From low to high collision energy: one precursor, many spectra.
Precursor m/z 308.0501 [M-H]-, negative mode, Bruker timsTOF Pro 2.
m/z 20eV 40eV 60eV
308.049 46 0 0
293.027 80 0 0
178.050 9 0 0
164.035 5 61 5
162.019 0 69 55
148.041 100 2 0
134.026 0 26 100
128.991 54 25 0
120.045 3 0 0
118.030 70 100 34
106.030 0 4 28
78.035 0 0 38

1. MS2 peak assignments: 293.027 C14H9ClFNO3-; 164.035 C8H6NO3-; 162.019 C8H4NO3-; 148.041 C8H6NO2-; 128.991 C6H3ClF-; 118.030 C7H4NO-; 106.030 C6H4NO-
2. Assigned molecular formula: C15H13ClFNO3
3. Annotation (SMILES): COc1ccc(NC(=O)c2cccc(Cl)c2F)cc1CO
4. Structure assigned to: 3-chloro-2-fluoro-N-[3-(hydroxymethyl)-4-methoxyphenyl]benzamide
